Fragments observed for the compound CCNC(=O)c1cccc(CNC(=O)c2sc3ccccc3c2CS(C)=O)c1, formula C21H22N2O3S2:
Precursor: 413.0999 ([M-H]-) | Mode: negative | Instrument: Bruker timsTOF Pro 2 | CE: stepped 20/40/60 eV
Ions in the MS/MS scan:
strong (>30%): 203.0822 350.1090 351.1175
medium (5-30%): 147.0275 190.9989 395.0893
weak (<5%): 132.0451 146.0192 175.0871
CCS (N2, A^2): 205.4
